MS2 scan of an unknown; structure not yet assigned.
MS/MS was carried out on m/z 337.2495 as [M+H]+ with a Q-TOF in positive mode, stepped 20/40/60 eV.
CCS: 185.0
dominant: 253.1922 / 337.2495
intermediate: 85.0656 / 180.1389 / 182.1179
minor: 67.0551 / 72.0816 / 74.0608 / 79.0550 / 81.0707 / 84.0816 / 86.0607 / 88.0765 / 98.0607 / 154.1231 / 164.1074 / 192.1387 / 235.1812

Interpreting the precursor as [M+H]+ gives M = 337.2495 - 1.0073, i.e. 336.2422 Da.
10 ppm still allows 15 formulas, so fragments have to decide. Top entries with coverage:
C19H32N2O3 +2.8 ppm, 79%
C13H33N6O2P +5.8 ppm, 65%
C12H29FN8O2 +7.4 ppm, 65%
The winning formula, C19H32N2O3, shows a +2.8 ppm deviation and RDBE 5.
Annotated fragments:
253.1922 C14H25N2O2+, loss of C5H8O
182.1179 C10H16NO2+, loss of C9H17NO
180.1389 C11H18NO+, loss of C8H15NO2
154.1231 C9H16NO+, loss of C10H17NO2
85.0656 C5H9O+, loss of C14H24N2O2
Each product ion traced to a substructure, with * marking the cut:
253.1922 *OCCN1CCC2(CC1)CC2C(=O)N1CCCC1
182.1179 *OCCN1CCC2(CC1)CC2C(*)=O
154.1231 *OCCN1CCC2(CC1)CC2*
85.0656 *C1CCCCO1
The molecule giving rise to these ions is O=C(C1CC12CCN(CCOC1CCCCO1)CC2)N1CCCC1 (C19H32N2O3).
